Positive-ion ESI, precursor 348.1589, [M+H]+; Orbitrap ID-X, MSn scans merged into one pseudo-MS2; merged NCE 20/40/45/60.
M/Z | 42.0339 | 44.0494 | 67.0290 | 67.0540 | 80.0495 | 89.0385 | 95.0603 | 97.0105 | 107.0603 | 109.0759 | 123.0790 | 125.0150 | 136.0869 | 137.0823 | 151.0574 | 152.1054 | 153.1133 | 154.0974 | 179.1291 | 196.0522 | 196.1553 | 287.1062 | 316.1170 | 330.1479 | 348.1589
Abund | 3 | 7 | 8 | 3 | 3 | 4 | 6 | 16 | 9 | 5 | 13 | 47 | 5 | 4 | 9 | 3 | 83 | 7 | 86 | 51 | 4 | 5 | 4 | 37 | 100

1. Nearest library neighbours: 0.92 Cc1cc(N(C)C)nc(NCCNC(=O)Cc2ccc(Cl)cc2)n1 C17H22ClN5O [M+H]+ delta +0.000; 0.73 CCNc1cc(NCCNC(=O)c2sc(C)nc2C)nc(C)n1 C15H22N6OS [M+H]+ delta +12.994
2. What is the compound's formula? C22H21NO3
3. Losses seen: H2O (water) to 330.1479
4. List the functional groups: tertiary amine, benzene ring
5. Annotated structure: Cc1c(Cc2ccccc2)c(=O)oc2c3c(ccc12)OCN(C1CC1)C3
6. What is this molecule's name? 3-benzyl-9-cyclopropyl-4-methyl-9,10-dihydro-2H,8H-chromeno[8,7-e][1,3]oxazin-2-one
